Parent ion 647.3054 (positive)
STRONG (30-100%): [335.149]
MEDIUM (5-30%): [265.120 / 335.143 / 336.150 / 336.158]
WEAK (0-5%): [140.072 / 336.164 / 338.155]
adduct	[2M+Na]+
formula	C17H20N4O2
groups	amide, benzene ring, pyrrolidine, pyrazole
smiles	O=C(NC1CCN(C(=O)CCc2ccccc2)C1)c1cc[nH]n1
instrument	Bruker timsTOF Pro 2
collision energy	60 eV
ccs	239.6
